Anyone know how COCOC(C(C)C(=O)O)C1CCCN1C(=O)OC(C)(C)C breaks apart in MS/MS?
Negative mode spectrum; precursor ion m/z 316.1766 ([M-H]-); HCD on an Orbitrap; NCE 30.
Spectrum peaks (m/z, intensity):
136.0760:999[C8H10NO-] 316.1754:417[C15H26NO6-] 154.0865:402[C8H12NO2-] 41.9980:324[CNO-] 180.0657:213[C9H10NO3-] 73.0652:155[C4H9O-] 75.0081:108 216.1232:95[C10H18NO4-]
